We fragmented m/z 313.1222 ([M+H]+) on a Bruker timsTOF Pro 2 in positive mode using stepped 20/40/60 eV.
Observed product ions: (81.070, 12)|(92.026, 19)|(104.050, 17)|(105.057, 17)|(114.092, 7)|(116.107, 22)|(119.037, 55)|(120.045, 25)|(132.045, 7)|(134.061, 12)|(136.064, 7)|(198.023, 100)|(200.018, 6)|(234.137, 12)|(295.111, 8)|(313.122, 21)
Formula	C14H20N2O4S
Smiles	CS(=O)(=O)Nc1ccccc1C(=O)NC1CCC(O)CC1
